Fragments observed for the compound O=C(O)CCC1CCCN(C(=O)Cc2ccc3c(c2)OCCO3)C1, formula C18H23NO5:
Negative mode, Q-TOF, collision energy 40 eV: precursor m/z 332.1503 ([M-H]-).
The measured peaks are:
156.104 100
121.030 13
260.128 9
